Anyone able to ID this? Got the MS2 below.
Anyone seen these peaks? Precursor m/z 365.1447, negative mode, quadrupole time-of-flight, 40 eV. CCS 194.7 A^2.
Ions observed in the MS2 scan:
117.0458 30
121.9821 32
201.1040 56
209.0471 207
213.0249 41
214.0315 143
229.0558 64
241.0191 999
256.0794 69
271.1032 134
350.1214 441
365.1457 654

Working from [M-H]-: M = 365.1447 + 1.0073 = 366.1520 Da.
10 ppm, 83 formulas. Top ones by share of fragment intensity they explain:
C20H22N4OS +1.5 ppm, 100%
C16H27FO6S +2.0 ppm, 95%
C10H26ClF2N6O2P +2.3 ppm, 99%
C10H20F2N10OS +2.6 ppm, 100%
C18H24FN2O3P +3.1 ppm, 100%
Parsimony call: C20H22N4OS (+1.5 ppm, RDBE 12) beats C10H20F2N10OS, which covers the fragments equally but needs more heteroatom kinds.
Sub-formulas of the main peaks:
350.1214 C19H18N4OS-, loss of a methyl radical (CH3)
271.1032 C14H15N4S-, loss of C6H6O
241.0191 C11H5N4OS-, loss of C9H16
229.0558 C11H9N4S-, loss of C9H12O
209.0471 C11H5N4O-, loss of C9H16S
Assigned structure CSc1nn(-c2ccccc2)c(NC(=O)CC2CC3CCC2C3)c1C#N; molecular formula C20H22N4OS.
